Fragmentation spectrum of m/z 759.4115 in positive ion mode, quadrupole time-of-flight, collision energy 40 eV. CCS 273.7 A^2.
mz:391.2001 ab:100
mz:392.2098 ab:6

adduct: [2M+Na]+
formula: C22H28N2O3
precursor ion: C44H56N4NaO6+
